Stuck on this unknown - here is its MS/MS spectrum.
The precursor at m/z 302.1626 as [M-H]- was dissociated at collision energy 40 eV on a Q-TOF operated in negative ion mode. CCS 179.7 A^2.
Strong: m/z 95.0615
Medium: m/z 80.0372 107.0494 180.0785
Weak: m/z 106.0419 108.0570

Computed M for [M-H]-: 302.1626 + 1.0073 = 303.1699
Accurate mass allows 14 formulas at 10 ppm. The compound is C15H21N5O2 (+1.2 ppm, 8 rings plus double bonds).
The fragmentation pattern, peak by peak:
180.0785 C8H10N3O2-, loss of C7H10N2
108.0570 C5H6N3-, loss of C10H14N2O2
95.0615 C5H7N2-, loss of C10H13N3O2
80.0372 C4H4N2-, loss of C11H16N3O2
Suggested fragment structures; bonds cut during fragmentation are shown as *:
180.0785 *Nc1ncc(C(=O)OCC)c(C)n1
95.0615 *n1ccnc1CC
Match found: C15H21N5O2 / CCOC(=O)c1cnc(NCCn2ccnc2CC)nc1C
